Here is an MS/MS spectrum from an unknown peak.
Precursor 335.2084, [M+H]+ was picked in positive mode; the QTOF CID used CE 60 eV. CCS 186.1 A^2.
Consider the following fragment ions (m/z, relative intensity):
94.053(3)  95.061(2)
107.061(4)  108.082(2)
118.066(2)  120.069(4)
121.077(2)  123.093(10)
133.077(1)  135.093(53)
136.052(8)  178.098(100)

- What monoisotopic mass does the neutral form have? 334.2005
- Precursor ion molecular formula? C17H27N4O3+
- Note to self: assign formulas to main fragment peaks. 178.098 C9H12N3O+; 136.052 C6H6N3O+; 135.093 C8H11N2+; 123.093 C7H11N2+; 120.069 C7H8N2+
- State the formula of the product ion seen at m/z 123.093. C7H11N2+
- What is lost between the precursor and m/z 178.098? C8H15NO2
- Determine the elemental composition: C17H26N4O3
- What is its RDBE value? 7
- What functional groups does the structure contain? urea, morpholine, imidazole
- Deduced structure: O=C(NCc1cnc2n1CCCC2)N1CCOC2(CCOCC2)C1
